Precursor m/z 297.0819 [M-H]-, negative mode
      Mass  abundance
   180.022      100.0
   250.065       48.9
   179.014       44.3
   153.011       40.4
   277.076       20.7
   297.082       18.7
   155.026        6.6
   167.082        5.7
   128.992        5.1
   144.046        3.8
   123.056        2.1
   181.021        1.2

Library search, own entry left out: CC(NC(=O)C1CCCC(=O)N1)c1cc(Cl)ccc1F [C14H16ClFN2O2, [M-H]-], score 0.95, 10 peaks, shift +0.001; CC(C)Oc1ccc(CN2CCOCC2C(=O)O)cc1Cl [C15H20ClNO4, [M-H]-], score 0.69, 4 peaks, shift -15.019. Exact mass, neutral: 298.0884. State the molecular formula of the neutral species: C14H16ClFN2O2. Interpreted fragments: 277.076 C14H14ClN2O2-; 250.065 C13H13ClNO2-; 180.022 C9H7ClNO-; 167.082 C8H11N2O2-; 144.046 C9H6NO-; 128.992 C6H3ClF-. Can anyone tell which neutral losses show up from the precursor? FH (hydrogen fluoride) to 277.076. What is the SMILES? CC(NC(=O)C1CCCC(=O)N1)c1cccc(Cl)c1F. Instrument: Bruker timsTOF Pro 2. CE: 20 eV. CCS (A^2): 170.6.
